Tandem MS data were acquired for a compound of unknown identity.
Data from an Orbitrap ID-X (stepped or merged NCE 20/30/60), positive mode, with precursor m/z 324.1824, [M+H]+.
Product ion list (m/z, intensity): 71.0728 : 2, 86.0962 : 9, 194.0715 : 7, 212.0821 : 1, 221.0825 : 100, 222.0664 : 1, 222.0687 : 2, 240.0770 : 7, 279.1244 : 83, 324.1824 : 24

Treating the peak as [M+H]+ leaves a neutral of 324.1824 - 1.0073 = 323.1751 Da.
How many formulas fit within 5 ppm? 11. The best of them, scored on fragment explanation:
C15H30FNOS2 -0.5 ppm, 91%
C18H21N5O +1.6 ppm, 96%
C10H22F5N5O +2.1 ppm, 95%
C14H26FNO6 +2.2 ppm, 91%
C10H25N7O3S +3.6 ppm, 96%
Result: C18H21N5O (+1.6 ppm, RDBE 11). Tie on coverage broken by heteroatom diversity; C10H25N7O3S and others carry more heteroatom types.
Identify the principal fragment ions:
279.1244 C16H15N4O+, loss of dimethylamine or ethylamine (C2H7N)
221.0825 C13H9N4+, loss of C5H13NO
194.0715 C12H8N3+, loss of C6H14N2O
86.0962 C5H12N+, loss of C13H10N4O
The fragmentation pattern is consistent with CC(CN(C)C)NC(=O)c1cccc2[nH]c(-c3ccncc3)nc12, formula C18H21N5O.
